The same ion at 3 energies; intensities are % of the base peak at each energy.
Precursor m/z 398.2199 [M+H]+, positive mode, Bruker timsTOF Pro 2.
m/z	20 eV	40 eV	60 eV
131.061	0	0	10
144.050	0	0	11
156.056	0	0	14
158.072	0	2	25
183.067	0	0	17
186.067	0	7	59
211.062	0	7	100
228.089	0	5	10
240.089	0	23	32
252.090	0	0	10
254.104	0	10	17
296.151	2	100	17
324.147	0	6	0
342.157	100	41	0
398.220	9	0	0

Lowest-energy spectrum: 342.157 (C17H20N5O3+) on top. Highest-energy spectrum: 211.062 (C11H7N4O+) on top.
1. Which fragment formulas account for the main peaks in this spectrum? 342.157 C17H20N5O3+, 296.151 C16H18N5O+, 254.104 C13H12N5O+, 252.090 C13H10N5O+, 240.089 C12H10N5O+, 211.062 C11H7N4O+, 183.067 C10H7N4+
2. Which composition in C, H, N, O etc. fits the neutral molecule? C21H27N5O3
3. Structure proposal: [nH]1c(NC(CC(C)C)C(=O)OC(C)(C)C)nc2c(cnn2-c2ccccc2)c1=O
